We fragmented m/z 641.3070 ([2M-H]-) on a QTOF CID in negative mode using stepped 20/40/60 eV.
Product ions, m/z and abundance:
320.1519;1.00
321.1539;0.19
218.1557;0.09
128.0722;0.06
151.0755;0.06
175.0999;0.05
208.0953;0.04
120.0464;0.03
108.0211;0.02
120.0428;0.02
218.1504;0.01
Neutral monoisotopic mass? 321.1576. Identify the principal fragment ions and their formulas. 320.1519 C17H22NO5-, 218.1557 C14H20NO-, 151.0755 C9H11O2-, 128.0722 C6H10NO2-. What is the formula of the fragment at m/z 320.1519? C17H22NO5-. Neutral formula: C17H23NO5. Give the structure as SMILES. CCCOc1ccc(OCC(=O)N2CCCC(C(=O)O)C2)cc1. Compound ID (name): 1-[2-(4-propoxyphenoxy)acetyl]piperidine-3-carboxylic acid.
